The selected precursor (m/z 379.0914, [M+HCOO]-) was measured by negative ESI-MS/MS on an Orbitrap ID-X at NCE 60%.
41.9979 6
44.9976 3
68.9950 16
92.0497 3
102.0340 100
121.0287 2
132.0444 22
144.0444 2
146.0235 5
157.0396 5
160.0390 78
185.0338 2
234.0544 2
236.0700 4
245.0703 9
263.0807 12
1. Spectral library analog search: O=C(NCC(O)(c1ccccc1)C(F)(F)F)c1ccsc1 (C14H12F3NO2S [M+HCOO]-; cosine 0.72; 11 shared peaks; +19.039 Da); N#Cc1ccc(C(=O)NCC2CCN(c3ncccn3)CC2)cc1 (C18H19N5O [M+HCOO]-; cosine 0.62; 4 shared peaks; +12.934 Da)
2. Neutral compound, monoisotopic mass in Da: 334.0929
3. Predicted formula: C17H13F3N2O2
4. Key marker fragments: 41.9979 = cyanate
5. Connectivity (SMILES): N#Cc1cccc(C(=O)NCC(O)(c2ccccc2)C(F)(F)F)c1
